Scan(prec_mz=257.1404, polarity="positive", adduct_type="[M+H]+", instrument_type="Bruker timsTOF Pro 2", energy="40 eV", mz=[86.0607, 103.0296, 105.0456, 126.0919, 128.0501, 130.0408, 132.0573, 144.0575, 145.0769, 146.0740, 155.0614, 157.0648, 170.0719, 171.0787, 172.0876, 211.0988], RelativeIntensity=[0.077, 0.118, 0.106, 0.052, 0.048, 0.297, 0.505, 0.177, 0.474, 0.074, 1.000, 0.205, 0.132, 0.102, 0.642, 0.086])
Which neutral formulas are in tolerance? C14H16N4O (+2.8 ppm), C13H21ClN2O (-4.4 ppm), C14H24S2 (+4.6 ppm), C10H22ClFN2O2 (-8.8 ppm); 14 CHNOPSFCl formulas within 10 ppm. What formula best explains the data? C14H16N4O. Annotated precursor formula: C14H17N4O+. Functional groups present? lactam; nitrile; pyridine; pyrrolidine. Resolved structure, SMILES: c1cc(C#N)c(N2CCC(N3CCCC3=O)C2)cn1.
